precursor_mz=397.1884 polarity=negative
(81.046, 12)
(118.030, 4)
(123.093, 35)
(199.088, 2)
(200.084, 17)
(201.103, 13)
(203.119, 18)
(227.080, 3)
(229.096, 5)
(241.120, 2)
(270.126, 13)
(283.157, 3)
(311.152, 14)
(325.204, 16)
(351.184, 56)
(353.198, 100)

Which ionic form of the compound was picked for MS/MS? [M-H]-. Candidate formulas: C21H26N4O4 (+0.7 ppm), C18H27FN4O5 (-2.2 ppm), C17H33F2N2O2PS (-2.9 ppm), C14H31FN6O2S2 (+5.7 ppm), C17H30N6OS2 (+8.6 ppm); 86 CHNOPSFCl formulas within 10 ppm. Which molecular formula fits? C21H26N4O4. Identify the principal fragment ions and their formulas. 353.198 C20H25N4O2-; 351.184 C20H23N4O2-; 203.119 C12H15N2O-; 200.084 C11H10N3O-; 123.093 C7H11N2-. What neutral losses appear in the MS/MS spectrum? CO2 (carbon dioxide) to 353.198, CH2O2 (formic acid (or H2O + CO)) to 351.184. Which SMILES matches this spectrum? Cc1nn(C(C)C)cc1C(=O)Nc1cccc(C(=O)N2CCCCC2C(=O)O)c1. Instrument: Bruker timsTOF Pro 2. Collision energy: 40 eV. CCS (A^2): 199.4.
